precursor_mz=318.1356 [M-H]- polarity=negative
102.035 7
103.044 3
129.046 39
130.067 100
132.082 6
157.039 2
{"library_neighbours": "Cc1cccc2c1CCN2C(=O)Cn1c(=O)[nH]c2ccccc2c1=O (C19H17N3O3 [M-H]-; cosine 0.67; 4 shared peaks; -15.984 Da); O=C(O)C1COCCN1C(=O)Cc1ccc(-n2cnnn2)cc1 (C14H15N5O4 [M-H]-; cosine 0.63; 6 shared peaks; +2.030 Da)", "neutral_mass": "319.1433", "formula": "C18H17N5O", "precursor_ion": "C18H16N5O-", "smiles": "Cc1cccc2c1N(C(=O)Cc1ccc(-n3cnnn3)cc1)CC2", "instrument": "Bruker timsTOF Pro 2", "collision_energy": "60 eV", "ccs": "182.7"}
